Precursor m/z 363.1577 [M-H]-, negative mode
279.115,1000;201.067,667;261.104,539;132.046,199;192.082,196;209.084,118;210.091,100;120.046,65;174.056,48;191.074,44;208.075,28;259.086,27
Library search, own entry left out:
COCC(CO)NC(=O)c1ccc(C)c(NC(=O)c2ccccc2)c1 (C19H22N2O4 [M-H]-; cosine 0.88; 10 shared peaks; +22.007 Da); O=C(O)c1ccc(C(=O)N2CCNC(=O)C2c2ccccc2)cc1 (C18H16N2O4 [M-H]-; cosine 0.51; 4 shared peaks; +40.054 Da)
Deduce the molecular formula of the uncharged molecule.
C19H20N6O2
Precursor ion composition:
C19H19N6O2-
Key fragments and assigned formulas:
279.115 C17H15N2O2-; 261.104 C17H13N2O-; 210.091 C14H12NO-; 201.067 C11H9N2O2-; 192.082 C14H10N-; 191.074 C14H9N-; 132.046 C8H6NO-; 120.046 C7H6NO-
Any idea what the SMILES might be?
Cc1ccc(C(=O)NC(C)c2nnnn2C)cc1NC(=O)c1ccccc1
Instrument:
Bruker timsTOF Pro 2
Which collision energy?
40 eV
Collision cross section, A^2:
191.5
